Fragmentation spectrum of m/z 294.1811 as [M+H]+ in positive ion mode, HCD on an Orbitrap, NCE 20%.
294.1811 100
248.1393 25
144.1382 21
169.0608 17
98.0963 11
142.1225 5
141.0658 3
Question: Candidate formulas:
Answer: C13H25F2N3S (+0.3 ppm), C15H23N3O3 (-0.4 ppm), C10H24ClN7O (+2.5 ppm); 7 CHNOPSFCl formulas within 5 ppm
Question: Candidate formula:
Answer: C15H23N3O3
Question: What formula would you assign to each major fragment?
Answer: 248.1393 C13H18N3O2+, 144.1382 C8H18NO+, 142.1225 C8H16NO+, 98.0963 C6H12N+
Question: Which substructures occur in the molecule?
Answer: amide; piperidine
Question: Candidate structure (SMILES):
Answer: C(C)OCC1CCCN(C(=O)c2nc(C)c(C)[nH]c2=O)C1
